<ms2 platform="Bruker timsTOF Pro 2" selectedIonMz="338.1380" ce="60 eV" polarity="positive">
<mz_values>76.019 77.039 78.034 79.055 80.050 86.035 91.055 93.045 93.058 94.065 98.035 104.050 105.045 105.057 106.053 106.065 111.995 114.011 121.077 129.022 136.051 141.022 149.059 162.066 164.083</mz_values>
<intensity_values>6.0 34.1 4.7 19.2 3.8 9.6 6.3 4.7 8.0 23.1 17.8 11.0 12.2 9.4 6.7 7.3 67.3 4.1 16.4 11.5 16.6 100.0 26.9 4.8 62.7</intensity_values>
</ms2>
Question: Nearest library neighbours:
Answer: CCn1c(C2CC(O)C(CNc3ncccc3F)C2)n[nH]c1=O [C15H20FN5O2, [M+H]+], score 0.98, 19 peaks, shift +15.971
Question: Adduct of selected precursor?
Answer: [M+H]+
Question: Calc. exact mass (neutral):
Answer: 337.1306
Question: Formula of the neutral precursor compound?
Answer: C15H20ClN5O2
Question: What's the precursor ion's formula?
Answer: C15H21ClN5O2+
Question: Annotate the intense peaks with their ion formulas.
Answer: 164.083 C8H10N3O+, 141.022 C6H6ClN2+, 136.051 C6H6N3O+, 111.995 C5H3ClN+, 98.035 C3H4N3O+, 94.065 C6H8N+, 79.055 C6H7+, 77.039 C6H5+
Question: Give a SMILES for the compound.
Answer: [nH]1nc(C2CC(O)C(CNc3ncccc3Cl)C2)n(CC)c1=O
